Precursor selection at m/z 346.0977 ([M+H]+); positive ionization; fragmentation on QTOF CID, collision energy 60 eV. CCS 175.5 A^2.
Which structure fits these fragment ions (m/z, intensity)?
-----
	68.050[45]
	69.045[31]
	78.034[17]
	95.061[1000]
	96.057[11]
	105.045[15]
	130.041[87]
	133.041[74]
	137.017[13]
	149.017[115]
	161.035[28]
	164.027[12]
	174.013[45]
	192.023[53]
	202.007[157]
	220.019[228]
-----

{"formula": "C15H15N5O3S", "smiles": "COC(=O)c1cc(C)nc2nc(SCCc3cn[nH]c3)[nH]c(=O)c12", "name": "methyl 7-methyl-4-oxo-2-{[2-(1H-pyrazol-4-yl)ethyl]sulfanyl}-3H,4H-pyrido[2,3-d]pyrimidine-5-carboxylate"}
